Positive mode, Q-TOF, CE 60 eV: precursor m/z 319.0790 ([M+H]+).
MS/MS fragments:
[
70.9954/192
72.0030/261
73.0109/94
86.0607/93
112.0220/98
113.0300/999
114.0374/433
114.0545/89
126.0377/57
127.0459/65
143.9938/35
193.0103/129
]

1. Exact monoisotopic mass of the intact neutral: 318.0708
2. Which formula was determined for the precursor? C12H19N2O4S2+
3. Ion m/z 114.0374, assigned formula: C5H8NS+
4. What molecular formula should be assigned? C12H18N2O4S2
5. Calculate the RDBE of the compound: 5
6. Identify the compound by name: 1-[(2,4-dimethyl-1,3-thiazol-5-yl)sulfonyl]-2-ethylpyrrolidine-3-carboxylic acid
7. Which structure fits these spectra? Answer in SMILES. CCC1C(C(=O)O)CCN1S(=O)(=O)c1sc(C)nc1C
